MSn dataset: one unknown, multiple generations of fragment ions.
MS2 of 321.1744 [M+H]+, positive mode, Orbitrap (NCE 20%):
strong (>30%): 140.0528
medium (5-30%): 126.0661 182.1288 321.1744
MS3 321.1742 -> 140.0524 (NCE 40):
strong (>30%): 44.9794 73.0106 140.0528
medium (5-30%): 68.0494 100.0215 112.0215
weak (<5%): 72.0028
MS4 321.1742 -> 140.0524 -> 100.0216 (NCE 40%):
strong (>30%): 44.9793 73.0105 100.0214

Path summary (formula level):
C16H25N4OS+ -(C9H15N3O)-> C7H10NS+ -(C3H4)-> C4H6NS+
- Write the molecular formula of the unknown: C16H24N4OS
- Structure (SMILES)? Cc1csc(C(C)(C)NC(=O)c2cc(C)n(C(C)(C)C)n2)n1
